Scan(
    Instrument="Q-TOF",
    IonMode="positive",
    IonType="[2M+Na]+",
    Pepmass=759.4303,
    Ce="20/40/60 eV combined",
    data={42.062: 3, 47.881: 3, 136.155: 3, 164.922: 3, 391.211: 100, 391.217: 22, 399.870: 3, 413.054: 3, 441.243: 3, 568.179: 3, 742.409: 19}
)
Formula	C21H28N4O2
Rdbe	10
